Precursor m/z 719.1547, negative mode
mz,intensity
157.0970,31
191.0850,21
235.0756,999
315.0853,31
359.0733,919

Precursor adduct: [2M-H]-. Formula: C14H20N2O5S2. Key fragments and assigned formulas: 235.0756 C8H15N2O4S-, 157.0970 C7H13N2O2-. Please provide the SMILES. CS(=O)(=O)N1CCC(N(CC(=O)O)C(=O)Cc2cccs2)CC1. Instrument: Bruker timsTOF Pro 2. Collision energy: 20/40/60 eV combined. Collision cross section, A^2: 256.9.
